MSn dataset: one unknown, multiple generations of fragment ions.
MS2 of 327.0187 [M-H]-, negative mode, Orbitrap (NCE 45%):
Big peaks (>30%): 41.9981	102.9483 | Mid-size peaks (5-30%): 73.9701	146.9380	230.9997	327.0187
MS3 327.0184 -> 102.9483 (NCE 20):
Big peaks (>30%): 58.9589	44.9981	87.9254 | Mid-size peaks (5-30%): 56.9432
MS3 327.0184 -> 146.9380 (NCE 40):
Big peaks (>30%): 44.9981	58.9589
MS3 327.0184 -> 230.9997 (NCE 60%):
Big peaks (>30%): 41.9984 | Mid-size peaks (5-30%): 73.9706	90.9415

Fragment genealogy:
C11H11ClF3N2O2S- -(C3H3F3)-> C8H8ClN2O2S-
FORMULA	C11H12ClF3N2O2S
SMILES	O=C(c1s[nH]c(=O)c1Cl)N(CCC(F)(F)F)CC1CC1
